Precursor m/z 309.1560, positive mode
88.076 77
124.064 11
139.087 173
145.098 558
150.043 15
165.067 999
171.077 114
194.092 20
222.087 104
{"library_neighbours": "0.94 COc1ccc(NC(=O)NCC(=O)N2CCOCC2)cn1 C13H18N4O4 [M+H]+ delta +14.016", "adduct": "[M+H]+", "candidate_formulas": "C14H20N4O4 (+0.9 ppm), C16H27Cl2F (+4.3 ppm), C14H25FO4S (+9.6 ppm); 24 CHNOPSFCl formulas within 10 ppm", "formula": "C14H20N4O4", "rdbe": "7", "smiles": "COc1ncc(C)cc1NC(=O)NCC(=O)N1CCOCC1", "name": "3-(2-methoxy-5-methylpyridin-3-yl)-1-[2-(morpholin-4-yl)-2-oxoethyl]urea", "instrument": "Bruker timsTOF Pro 2", "collision_energy": "20 eV", "ccs": "179.4"}
